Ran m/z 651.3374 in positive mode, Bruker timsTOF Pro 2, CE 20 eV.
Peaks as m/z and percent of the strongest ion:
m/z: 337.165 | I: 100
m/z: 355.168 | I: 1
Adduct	[2M+Na]+
Formula	C17H22N4O2
Rdbe	9
